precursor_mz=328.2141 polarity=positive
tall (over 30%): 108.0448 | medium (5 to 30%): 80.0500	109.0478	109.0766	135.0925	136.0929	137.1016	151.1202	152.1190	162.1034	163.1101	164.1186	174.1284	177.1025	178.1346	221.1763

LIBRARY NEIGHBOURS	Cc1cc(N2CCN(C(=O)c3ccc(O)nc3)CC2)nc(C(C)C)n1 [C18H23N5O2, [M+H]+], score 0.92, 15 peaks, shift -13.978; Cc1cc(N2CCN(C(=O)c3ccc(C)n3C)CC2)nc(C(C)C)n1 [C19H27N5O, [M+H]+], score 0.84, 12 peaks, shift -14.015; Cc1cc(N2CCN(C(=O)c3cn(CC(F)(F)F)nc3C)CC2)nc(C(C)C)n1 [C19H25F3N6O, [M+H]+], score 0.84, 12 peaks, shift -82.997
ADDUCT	[M+H]+
NEUTRAL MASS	327.2059
FORMULA	C18H25N5O
PRECURSOR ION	C18H26N5O+
FRAGMENTS	178.1346 C10H16N3+, 162.1034 C9H12N3+, 152.1190 C8H14N3+, 108.0448 C6H6NO+, 80.0500 C5H6N+
SMILES	Cc1cc(N2CCN(C(=O)c3c[nH]cc3C)CC2)nc(C(C)C)n1
NAME	4-methyl-6-[4-(4-methyl-1H-pyrrole-3-carbonyl)piperazin-1-yl]-2-(propan-2-yl)pyrimidine
INSTRUMENT	Bruker timsTOF Pro 2
COLLISION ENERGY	60 eV
CCS	183.9
